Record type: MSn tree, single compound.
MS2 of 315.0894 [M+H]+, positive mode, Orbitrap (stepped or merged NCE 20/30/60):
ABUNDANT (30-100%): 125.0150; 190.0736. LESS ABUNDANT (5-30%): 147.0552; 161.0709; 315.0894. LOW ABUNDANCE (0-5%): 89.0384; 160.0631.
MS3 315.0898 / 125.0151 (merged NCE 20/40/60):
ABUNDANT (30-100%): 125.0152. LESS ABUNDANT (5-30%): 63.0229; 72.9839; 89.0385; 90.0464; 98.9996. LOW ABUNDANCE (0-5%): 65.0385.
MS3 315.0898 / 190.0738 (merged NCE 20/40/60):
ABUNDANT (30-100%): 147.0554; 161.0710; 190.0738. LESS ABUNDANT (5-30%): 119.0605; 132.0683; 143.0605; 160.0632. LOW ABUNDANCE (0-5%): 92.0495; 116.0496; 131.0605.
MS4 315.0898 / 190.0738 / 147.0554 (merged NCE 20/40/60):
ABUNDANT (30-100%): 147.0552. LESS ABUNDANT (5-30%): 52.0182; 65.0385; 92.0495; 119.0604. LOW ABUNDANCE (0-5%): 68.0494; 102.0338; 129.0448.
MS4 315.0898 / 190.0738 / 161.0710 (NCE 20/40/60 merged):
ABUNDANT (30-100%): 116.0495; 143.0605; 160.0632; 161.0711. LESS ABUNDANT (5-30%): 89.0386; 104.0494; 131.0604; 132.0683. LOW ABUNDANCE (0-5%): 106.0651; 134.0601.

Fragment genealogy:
C17H16ClN2O2+, minus C10H10N2O2 gives C7H6Cl+
C17H16ClN2O2+, minus C7H6Cl gives C10H10N2O2+, minus C2H3O gives C8H7N2O+
C17H16ClN2O2+, minus C7H6Cl gives C10H10N2O2+, minus CHO gives C9H9N2O+
Suggest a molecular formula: C17H15ClN2O2
Enter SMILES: COc1cc(N)c2nc(OCc3cccc(Cl)c3)ccc2c1
